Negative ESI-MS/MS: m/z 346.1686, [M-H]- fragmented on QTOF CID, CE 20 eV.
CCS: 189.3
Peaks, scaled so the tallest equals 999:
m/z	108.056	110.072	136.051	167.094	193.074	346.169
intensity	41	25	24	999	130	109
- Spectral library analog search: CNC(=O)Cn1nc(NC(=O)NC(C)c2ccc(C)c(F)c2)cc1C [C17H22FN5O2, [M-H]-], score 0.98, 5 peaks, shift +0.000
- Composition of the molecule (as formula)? C17H22FN5O2
- Which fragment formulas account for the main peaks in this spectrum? 193.074 C8H9N4O2-; 167.094 C7H11N4O-; 108.056 C5H6N3-
- Elucidated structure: CNC(=O)Cn1nc(NC(=O)NC(C)c2ccc(F)cc2C)cc1C
- What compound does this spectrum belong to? 2-[3-({[(1S)-1-(4-fluoro-2-methylphenyl)ethyl]carbamoyl}amino)-5-methyl-1H-pyrazol-1-yl]-N-methylacetamide
